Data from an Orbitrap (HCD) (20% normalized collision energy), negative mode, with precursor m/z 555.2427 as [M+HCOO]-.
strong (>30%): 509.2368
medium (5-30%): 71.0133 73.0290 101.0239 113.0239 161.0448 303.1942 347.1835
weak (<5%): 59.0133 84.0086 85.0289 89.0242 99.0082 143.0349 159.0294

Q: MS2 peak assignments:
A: 509.2368 C26H37O10-, 347.1835 C20H27O5-, 303.1942 C19H27O3-, 161.0448 C6H9O5-, 101.0239 C4H5O3-
Q: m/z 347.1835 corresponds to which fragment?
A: C20H27O5-
Q: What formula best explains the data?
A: C26H38O10
Q: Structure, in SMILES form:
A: C=C1CCC2C(C)(COC3OC(CO)C(O)C(O)C3O)C(O)CCC2(C)C1C(=O)CC1=CCOC1=O
